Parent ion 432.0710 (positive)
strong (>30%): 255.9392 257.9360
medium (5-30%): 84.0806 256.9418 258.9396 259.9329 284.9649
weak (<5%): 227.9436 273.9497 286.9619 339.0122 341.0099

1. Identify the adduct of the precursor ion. [M+H]+
2. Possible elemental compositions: C13H23Cl2F3NO5P (-1.3 ppm), C21H19Cl2N3OS (+2.6 ppm), C14H7F6N9O (-9.4 ppm); 281 CHNOPSFCl formulas within 10 ppm
3. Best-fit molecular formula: C21H19Cl2N3OS
4. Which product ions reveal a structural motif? 84.0806 = tetrahydropyridinium (piperidine type)
5. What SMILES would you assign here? O=C(c1csc(-c2ccc(Cl)c(Cl)c2)n1)N1CCC(Nc2ccccc2)CC1
6. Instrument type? Bruker timsTOF Pro 2
7. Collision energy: 40 eV
8. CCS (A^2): 194.3
